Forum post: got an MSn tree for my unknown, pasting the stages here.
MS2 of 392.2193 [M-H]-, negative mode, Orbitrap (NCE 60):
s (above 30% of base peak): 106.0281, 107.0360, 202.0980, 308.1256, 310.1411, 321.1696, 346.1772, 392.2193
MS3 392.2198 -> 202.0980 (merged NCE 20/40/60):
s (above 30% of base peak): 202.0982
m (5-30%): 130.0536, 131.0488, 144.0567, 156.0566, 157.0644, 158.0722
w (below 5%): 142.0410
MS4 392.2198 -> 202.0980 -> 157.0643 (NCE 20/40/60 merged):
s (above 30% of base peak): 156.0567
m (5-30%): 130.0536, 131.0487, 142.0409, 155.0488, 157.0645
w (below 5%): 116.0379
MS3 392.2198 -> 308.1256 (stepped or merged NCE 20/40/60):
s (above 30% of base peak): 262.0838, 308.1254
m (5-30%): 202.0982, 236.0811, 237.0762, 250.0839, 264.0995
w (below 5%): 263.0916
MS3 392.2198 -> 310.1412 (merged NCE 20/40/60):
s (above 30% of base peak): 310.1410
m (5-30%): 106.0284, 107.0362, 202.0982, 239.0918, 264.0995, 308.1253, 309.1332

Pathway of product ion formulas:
C21H26N7O- -(C6H12)-> C15H14N7O-
C21H26N7O- -(C6H10)-> C15H16N7O-
formula: C21H27N7O
class: Oxazinanes / Morpholines
name: Reversine
smiles: c1nc2nc(Nc3ccc(N4CCOCC4)cc3)nc(NC3CCCCC3)c2[nH]1
